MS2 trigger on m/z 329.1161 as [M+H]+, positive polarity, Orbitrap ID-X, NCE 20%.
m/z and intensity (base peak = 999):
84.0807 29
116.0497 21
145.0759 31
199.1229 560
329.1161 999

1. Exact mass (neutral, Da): 328.1091
2. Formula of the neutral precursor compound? C17H17ClN4O
3. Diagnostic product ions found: 84.0807 = tetrahydropyridinium (piperidine type)
4. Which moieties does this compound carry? tertiary amine, nitrile, benzene ring, piperidine, pyrimidine, aryl chloride
5. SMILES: N#Cc1cccc(CN2CCC(Oc3ncc(Cl)cn3)CC2)c1
